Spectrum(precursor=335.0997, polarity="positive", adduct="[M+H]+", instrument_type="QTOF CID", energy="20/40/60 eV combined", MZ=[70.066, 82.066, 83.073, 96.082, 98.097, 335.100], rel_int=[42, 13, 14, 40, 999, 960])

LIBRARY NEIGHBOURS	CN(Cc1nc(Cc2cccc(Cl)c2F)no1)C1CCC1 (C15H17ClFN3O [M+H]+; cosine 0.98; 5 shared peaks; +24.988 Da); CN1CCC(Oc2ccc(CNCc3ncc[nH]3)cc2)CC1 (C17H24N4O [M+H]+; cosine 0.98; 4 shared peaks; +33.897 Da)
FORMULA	C14H20ClFN2O2S
FRAGMENTS	98.097 C6H12N+; 96.082 C6H10N+; 70.066 C4H8N+
SMILES	CCN(C1CCN(C)CC1)S(=O)(=O)c1cc(F)cc(Cl)c1
NAME	3-chloro-N-ethyl-5-fluoro-N-(1-methylpiperidin-4-yl)benzene-1-sulfonamide
